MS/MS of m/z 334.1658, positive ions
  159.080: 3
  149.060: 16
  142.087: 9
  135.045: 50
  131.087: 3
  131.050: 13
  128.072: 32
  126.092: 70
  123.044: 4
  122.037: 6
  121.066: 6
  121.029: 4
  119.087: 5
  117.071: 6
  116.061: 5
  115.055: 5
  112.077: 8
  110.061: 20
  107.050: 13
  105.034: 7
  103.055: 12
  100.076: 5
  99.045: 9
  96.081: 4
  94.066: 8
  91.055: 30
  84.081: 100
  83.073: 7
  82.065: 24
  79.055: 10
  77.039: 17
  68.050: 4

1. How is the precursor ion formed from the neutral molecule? [M+H]+
2. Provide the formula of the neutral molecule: C18H23NO5
3. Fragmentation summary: 135.045 C8H7O2+, 128.072 C6H10NO2+, 126.092 C7H12NO+, 110.061 C6H8NO+, 91.055 C7H7+, 84.081 C5H10N+, 82.065 C5H8N+, 77.039 C6H5+
4. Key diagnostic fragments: 91.055 = benzyl/tropylium; 84.081 = tetrahydropyridinium (piperidine type); 77.039 = phenyl
5. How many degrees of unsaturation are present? 8
6. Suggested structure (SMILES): CC1(C)Cc2cccc(OCC(=O)N3CCCC(C(=O)O)C3)c2O1
7. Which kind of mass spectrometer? Bruker timsTOF Pro 2
8. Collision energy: 60 eV
9. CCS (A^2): 177.4
